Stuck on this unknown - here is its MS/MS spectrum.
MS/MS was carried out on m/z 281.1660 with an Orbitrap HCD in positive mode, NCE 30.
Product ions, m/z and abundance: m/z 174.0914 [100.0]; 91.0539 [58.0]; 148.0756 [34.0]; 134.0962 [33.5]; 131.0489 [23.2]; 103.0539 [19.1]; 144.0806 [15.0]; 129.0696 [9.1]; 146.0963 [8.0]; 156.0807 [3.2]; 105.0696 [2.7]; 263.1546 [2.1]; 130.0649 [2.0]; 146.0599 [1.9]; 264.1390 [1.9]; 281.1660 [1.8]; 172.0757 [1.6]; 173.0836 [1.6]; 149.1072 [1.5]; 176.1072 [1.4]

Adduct [M+H]+ -> M = 281.1660 - 1.0073 = 280.1587 Da
Exam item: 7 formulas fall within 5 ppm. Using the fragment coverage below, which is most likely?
C15H21FN2O2 +0.1 ppm, 98%
C16H25O2P -1.8 ppm, 35%
C10H22ClFN6 +3.1 ppm, 33%
C18H20N2O +4.1 ppm, 99%
Tie-break: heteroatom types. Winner C18H20N2O (+4.1 ppm, RDBE 10); runner-up C15H21FN2O2 needs more element kinds.
Reading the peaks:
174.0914 C11H12NO+, loss of C7H9N
156.0807 C11H10N+, loss of C7H11NO
148.0756 C9H10NO+, loss of C9H11N
146.0963 C10H12N+, loss of C8H9NO
144.0806 C10H10N+, loss of C8H11NO
134.0962 C9H12N+, loss of C9H9NO
131.0489 C9H7O+, loss of C9H14N2
103.0539 C8H7+, loss of C10H14N2O
91.0539 C7H7+, loss of C11H14N2O; benzyl/tropylium
Structural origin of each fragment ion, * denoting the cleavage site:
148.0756 *CN(Cc1ccccc1)C(*)=O
134.0962 *CCN(*)Cc1ccccc1
131.0489 *C(=O)C1Cc2ccccc21
103.0539 *C1Cc2ccccc21
The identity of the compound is NCCN(Cc1ccccc1)C(=O)C1Cc2ccccc21, formula C18H20N2O.
Stereochemistry: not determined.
